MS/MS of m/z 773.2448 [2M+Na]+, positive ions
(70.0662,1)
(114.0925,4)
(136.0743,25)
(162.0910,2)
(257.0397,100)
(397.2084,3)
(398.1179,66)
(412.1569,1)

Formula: C20H19F2NO4
Groups: carboxylic acid; amide; benzene ring; aryl fluoride
Smiles: O=C(O)CN(C(=O)c1ccc(-c2ccc(F)cc2)cc1F)C1CCOCC1
Instrument: Bruker timsTOF Pro 2
Collision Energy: 60 eV
Ccs: 280.2
